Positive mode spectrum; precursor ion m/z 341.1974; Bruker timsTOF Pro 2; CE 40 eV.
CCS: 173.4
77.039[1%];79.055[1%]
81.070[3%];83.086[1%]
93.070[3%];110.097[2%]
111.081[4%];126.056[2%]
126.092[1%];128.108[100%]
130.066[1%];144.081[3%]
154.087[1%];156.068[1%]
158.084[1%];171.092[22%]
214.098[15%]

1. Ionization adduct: [M+H]+
2. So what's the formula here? C19H24N4O2
3. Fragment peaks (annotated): 214.098 C12H12N3O+; 171.092 C11H11N2+; 128.108 C7H14NO+; 111.081 C7H11O+; 81.070 C6H9+
4. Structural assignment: c1ccn(-c2ccc(CCNC(=O)N3CCC4(CCOC4)C3)cc2)n1
5. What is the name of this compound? N-{2-[4-(1H-pyrazol-1-yl)phenyl]ethyl}-2-oxa-7-azaspiro[4.4]nonane-7-carboxamide
